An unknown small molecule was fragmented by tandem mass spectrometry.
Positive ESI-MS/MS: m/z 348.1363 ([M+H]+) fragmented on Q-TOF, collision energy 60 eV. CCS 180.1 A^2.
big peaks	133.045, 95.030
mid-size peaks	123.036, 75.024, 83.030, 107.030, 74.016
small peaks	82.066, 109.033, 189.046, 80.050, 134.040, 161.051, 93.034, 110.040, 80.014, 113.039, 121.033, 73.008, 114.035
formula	C17H18FN3O4
smiles	COC1CC(CO)N(C(=O)c2ccc(=O)n(-c3ccccc3F)n2)C1
